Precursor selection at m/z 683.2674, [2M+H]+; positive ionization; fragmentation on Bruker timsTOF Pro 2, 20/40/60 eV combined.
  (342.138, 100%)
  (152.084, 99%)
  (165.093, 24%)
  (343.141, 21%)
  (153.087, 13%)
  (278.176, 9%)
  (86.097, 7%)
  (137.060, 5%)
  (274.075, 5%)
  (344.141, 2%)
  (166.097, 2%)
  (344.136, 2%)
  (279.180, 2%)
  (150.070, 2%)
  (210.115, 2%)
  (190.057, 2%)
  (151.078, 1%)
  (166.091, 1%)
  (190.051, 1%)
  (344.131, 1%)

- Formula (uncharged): C16H23NO5S
- Identify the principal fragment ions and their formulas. 342.138 C16H24NO5S+, 152.084 C9H12O2+, 86.097 C5H12N+
- Equivalents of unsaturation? 6
- Which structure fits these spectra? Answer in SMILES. COc1cc(C)c(S(=O)(=O)CC(=O)NC2CCCC2)cc1OC
